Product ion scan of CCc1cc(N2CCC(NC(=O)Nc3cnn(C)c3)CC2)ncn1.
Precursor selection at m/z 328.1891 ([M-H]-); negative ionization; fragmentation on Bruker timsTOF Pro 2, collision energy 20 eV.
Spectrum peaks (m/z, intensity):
> {96.0566, 100%} C4H6N3-
> {122.0698, 2%}
> {175.0980, 5%} C9H11N4-
> {205.1440, 14%} C11H17N4-
> {231.1235, 53%} C12H15N4O-
> {328.1864, 29%} C16H22N7O-
CCS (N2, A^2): 194.8
